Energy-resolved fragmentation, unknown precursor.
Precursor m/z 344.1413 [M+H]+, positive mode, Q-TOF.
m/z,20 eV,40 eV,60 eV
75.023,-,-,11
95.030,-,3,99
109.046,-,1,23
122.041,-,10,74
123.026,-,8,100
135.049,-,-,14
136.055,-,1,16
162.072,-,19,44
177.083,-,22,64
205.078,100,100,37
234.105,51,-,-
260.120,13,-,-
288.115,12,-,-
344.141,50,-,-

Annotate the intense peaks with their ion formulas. 288.115 C15H15FN3O2+, 260.120 C14H15FN3O+, 234.105 C12H13FN3O+, 205.078 C11H10FN2O+, 177.083 C10H10FN2+, 109.046 C7H6F+, 95.030 C6H4F+, 75.023 C6H3+. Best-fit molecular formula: C18H18FN3O3. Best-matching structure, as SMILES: O=C(C(C)OCC#C)N1CC(C)(c2nnc(-c3cccc(F)c3)o2)C1. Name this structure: 1-{3-[5-(3-fluorophenyl)-1,3,4-oxadiazol-2-yl]-3-methylazetidin-1-yl}-2-(prop-2-yn-1-yloxy)propan-1-one.
